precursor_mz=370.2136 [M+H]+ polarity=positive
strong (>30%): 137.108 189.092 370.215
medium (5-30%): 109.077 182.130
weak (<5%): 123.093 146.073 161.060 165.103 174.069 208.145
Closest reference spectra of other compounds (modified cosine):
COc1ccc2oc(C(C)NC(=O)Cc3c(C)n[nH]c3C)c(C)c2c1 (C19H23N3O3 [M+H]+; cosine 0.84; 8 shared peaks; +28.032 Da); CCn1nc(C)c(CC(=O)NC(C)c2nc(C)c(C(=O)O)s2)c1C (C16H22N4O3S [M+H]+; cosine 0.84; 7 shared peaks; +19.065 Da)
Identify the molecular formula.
C21H27N3O3
Output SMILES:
CCn1nc(C)c(CC(=O)NC(C)c2oc3ccc(OC)cc3c2C)c1C
Name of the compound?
2-(1-ethyl-3,5-dimethyl-1H-pyrazol-4-yl)-N-[1-(5-methoxy-3-methyl-1-benzofuran-2-yl)ethyl]acetamide
Instrument:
Bruker timsTOF Pro 2
Which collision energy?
20/40/60 eV combined
Collision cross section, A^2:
186.8
